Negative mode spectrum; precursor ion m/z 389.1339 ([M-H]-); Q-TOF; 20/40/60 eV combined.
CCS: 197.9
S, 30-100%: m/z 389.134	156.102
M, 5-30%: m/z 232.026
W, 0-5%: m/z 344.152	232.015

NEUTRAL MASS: 390.1413
CANDIDATE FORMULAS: C20H23FN2O3S (-0.4 ppm), C25H23ClO2 (+6.5 ppm), C13H23F4N4O3P (-8.2 ppm), C10H22Cl2F2N10 (+9.7 ppm), C15H23FN4O5S (+9.9 ppm); 140 CHNOPSFCl formulas within 10 ppm
FORMULA: C20H23FN2O3S
FRAGMENTS: 156.102 C8H14NO2-
RDBE: 10
SMILES: c1cc(Cc2nc(CC(=O)N3CCCC(CCC(=O)O)C3)cs2)ccc1F
